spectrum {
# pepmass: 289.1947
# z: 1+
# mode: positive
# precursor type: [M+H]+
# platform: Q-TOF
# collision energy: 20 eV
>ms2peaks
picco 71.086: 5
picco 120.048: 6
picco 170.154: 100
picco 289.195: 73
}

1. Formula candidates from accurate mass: C12H22F2N6 (+0.1 ppm), C14H28N2O2S (+1.0 ppm), C22H24 (-1.3 ppm), C9H23F3N6O (-3.9 ppm), C19H25FO (-5.3 ppm); 10 CHNOPSFCl formulas within 10 ppm
2. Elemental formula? C14H28N2O2S
3. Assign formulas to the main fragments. 170.154 C10H20NO+; 120.048 C4H10NOS+; 71.086 C5H11+
4. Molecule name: 2,2-dimethyl-N-[2-methyl-2-(1-oxo-1lambda4-thiomorpholin-4-yl)propyl]butanamide
5. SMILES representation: CCC(C)(C)C(=O)NCC(C)(C)N1CCS(=O)CC1
